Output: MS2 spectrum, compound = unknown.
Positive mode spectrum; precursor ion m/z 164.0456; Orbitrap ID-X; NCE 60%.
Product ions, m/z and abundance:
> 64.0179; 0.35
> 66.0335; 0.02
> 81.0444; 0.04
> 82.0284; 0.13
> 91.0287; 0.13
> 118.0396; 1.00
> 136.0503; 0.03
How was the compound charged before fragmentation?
[M+H]+
Which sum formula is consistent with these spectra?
C7H5N3O2
Q: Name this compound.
7H-PYRROLO[2,3-D]PYRIMIDINE-4-CARBOXYLIC ACID
Annotated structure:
O=C(O)c1ncnc2[nH]ccc12
